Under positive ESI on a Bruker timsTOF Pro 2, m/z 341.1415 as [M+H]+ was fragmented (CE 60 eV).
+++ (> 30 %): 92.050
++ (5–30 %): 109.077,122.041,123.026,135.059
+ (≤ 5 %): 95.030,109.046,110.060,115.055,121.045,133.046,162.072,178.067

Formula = C18H17FN4O2
Smiles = O=C(NCCc1coc(-c2ccc(F)cc2)n1)NCc1ccccn1
